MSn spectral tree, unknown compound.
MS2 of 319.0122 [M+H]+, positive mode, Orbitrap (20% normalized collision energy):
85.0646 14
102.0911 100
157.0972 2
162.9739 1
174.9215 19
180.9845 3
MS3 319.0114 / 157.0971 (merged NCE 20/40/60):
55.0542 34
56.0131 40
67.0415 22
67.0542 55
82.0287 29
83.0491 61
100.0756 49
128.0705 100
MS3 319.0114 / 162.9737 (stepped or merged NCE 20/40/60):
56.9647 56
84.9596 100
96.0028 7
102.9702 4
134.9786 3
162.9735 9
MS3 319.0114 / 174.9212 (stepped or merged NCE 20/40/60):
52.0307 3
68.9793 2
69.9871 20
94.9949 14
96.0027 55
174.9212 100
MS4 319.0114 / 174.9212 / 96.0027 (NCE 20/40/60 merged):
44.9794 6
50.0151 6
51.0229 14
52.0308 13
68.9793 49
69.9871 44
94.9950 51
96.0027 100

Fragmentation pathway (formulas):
C11H16BrN2O2S+, minus C4H3BrS gives C7H13N2O2+
C11H16BrN2O2S+, minus C6H12N2O2 gives C5H4BrS+, minus Br gives C5H4S+
Formula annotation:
C11H15BrN2O2S
Can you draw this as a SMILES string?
O=C(NCc1ccc(Br)s1)NCC1CCCO1
